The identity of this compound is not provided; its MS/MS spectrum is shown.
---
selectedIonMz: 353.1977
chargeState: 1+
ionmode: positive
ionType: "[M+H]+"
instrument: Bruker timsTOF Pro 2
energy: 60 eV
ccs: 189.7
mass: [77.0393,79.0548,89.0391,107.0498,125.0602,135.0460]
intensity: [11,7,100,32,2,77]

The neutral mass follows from [M+H]+ as 353.1977 - 1.0073 = 352.1904 Da.
There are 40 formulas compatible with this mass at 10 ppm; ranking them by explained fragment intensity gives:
C13H24N10S -0.5 ppm, 100%
C20H24N4O2 +1.4 ppm, 100%
C17H25FN4O3 -1.8 ppm, 100%
C19H28O6 +5.2 ppm, 100%
NOTE: C20H24N4O2 and C19H28O6 tie on coverage -> reporting C20H24N4O2 (+1.4 ppm, RDBE 11)
Reading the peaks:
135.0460 C8H7O2+, loss of C12H18N4
107.0498 C7H7O+, loss of C13H18N4O
89.0391 C7H5+, loss of C13H20N4O2
79.0548 C6H7+, loss of C14H18N4O2
77.0393 C6H5+, loss of C14H20N4O2; phenyl
Output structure O=C(c1ccc(CO)cc1)N1CC(c2nc(C3CC3)n[nH]2)C(C2CC2)C1, formula C20H24N4O2.
